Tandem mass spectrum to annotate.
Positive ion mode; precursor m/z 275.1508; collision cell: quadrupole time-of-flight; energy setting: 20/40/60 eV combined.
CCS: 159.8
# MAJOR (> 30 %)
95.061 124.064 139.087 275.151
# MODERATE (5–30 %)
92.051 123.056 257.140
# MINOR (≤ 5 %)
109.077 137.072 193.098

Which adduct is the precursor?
[M+H]+
Exact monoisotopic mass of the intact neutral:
274.1430
Parent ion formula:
C14H19N4O2+
Which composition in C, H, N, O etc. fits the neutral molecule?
C14H18N4O2
RDBE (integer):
8
Annotated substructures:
amide; methoxy; pyridine; pyrazole
Elucidated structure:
COc1ccc(C)nc1NC(=O)CCc1cnn(C)c1
